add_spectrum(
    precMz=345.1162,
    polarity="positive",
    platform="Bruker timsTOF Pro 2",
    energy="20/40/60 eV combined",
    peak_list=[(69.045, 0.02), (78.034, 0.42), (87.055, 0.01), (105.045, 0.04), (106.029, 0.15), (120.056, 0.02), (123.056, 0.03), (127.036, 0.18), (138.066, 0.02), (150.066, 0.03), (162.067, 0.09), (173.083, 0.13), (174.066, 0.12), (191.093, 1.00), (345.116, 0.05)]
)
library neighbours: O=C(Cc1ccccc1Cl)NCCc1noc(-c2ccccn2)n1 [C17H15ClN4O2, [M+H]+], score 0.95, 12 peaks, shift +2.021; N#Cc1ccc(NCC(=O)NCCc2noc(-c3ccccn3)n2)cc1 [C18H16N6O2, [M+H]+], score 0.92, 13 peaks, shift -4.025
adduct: [M+H]+
candidate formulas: C17H14F2N4O2 (+1.3 ppm), C16H21FO5S (-1.3 ppm), C14H15F3N4O3 (-2.0 ppm), C17H22F2OS2 (+2.6 ppm), C10H19F2N4O5P (+8.2 ppm); 87 CHNOPSFCl formulas within 10 ppm
formula: C17H14F2N4O2
precursor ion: C17H15F2N4O2+
fragments: 191.093 C9H11N4O+, 174.066 C9H8N3O+, 173.083 C9H9N4+, 127.036 C7H5F2+, 78.034 C5H4N+
groups: amide; benzene ring; pyridine; aryl fluoride
smiles: O=C(Cc1cc(F)ccc1F)NCCc1noc(-c2ccccn2)n1
